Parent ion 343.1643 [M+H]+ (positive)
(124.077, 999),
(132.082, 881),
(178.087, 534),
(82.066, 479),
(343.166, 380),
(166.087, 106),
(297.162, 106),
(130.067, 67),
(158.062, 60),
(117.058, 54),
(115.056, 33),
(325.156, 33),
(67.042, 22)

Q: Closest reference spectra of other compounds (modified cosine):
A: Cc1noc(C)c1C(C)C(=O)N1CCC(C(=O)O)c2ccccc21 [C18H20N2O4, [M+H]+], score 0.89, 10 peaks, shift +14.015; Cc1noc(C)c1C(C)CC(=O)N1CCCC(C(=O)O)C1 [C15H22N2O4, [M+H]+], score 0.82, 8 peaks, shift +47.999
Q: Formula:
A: C19H22N2O4
Q: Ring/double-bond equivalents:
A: 10
Q: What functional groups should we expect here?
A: carboxylic acid; amide; benzene ring
Q: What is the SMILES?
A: Cc1noc(C)c1C(C)CC(=O)N1CCC(C(=O)O)c2ccccc21
Q: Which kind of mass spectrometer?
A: Bruker timsTOF Pro 2
Q: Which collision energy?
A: stepped 20/40/60 eV
Q: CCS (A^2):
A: 173.7
